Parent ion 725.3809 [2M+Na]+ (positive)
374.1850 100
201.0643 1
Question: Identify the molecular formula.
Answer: C21H25N3O2
Question: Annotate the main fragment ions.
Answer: 374.1850 C21H25N3NaO2+
Question: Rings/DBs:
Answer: 11
Question: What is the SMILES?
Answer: CCC1Cc2ccccc2CN1CC(=O)Nc1cccc(NC(C)=O)c1
Question: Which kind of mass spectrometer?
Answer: Bruker timsTOF Pro 2
Question: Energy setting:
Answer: 20/40/60 eV combined
Question: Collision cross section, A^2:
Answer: 271.7
